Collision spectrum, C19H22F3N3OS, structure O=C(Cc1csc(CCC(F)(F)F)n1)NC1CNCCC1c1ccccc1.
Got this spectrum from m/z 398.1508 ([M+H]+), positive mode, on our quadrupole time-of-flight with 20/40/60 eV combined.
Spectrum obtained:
- +++ above 30% of base peak: 160.1129, 222.0201 [C8H7F3NOS+], 398.1517 [C19H23F3N3OS+]
- ++ 5-30%: 91.0548, 131.0860 [C10H11+], 194.0254 [C7H7F3NS+], 381.1258 [C19H20F3N2OS+]
